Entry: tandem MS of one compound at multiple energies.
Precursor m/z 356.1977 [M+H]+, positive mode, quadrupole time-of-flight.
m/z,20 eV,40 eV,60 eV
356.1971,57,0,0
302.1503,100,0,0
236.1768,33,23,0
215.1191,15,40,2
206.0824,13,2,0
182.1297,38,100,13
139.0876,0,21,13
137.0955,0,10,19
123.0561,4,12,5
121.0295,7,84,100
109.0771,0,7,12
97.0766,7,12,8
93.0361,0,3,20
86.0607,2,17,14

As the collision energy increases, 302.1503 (C16H20N3O3+) gives way to 121.0295 (C7H5O2+) as the dominant ion.
Exercise: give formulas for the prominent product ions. 302.1503 C16H20N3O3+, 206.0824 C11H12NO3+, 182.1297 C9H16N3O+, 139.0876 C7H11N2O+, 123.0561 C6H7N2O+, 121.0295 C7H5O2+, 109.0771 C6H9N2+, 97.0766 C5H9N2+. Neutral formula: C20H25N3O3. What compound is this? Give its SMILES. C1CC1COc1ccccc1C(=O)N1CCOC(c2cnn(CC)c2)C1.
